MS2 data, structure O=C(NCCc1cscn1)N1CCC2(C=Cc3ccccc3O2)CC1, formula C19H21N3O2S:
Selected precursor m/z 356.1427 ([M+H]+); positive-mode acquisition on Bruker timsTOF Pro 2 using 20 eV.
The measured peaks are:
112.0217; 3
155.0280; 83
173.0966; 3
185.0963; 6
200.0714; 4
202.1232; 100
228.1024; 4
356.1435; 34
CCS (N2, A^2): 189.3
